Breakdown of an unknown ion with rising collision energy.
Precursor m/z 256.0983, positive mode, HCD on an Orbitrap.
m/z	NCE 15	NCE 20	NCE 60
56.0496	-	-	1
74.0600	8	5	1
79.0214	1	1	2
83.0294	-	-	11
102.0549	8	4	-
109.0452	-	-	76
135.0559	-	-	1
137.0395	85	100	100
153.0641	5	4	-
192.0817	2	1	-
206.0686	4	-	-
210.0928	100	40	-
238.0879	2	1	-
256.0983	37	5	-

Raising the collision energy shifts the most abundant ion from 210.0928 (C11H13FNO2+) to 137.0395 (C8H6FO+).
1. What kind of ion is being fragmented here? [M+H]+
2. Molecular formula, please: C12H14FNO4
3. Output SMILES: Cc1ccc(F)c(C(=O)NCC(C)(O)C(=O)O)c1
